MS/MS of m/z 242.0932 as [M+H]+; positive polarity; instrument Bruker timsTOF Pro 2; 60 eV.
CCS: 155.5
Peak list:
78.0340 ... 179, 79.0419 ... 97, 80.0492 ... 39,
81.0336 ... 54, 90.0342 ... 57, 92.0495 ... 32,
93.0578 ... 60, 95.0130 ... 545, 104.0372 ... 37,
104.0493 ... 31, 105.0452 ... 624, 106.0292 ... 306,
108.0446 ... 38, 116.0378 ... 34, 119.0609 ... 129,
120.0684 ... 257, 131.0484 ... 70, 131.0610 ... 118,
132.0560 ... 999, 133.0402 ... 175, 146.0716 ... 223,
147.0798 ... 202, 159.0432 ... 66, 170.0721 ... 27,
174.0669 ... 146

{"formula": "C13H11N3O2", "rdbe": "10", "groups": "amide, benzene ring, furan, imidazole", "smiles": "Cn1cnc2cc(NC(=O)c3ccco3)ccc21"}
